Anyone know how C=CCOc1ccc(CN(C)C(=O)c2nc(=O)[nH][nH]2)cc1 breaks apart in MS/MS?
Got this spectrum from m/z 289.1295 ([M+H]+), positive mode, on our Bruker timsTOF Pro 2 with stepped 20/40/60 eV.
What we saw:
STRONG (30-100%): 147.081 | MEDIUM (5-30%): 91.055; 107.051; 119.086; 129.070; 155.058 | WEAK (0-5%): 128.064
CCS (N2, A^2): 257.7
